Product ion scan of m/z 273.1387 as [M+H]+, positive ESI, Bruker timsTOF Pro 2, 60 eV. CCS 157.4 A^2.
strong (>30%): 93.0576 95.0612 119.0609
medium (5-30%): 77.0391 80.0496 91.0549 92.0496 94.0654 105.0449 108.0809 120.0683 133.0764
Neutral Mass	272.1307
Fragments	133.0764 C8H9N2+; 119.0609 C7H7N2+; 105.0449 C6H5N2+; 95.0612 C5H7N2+; 94.0654 C6H8N+; 93.0576 C6H7N+; 92.0496 C6H6N+; 77.0391 C6H5+
Formula	C11H20N4O2S
Rdbe	4
Smiles	Cn1cc(C2CCCN2CCCS(N)(=O)=O)cn1
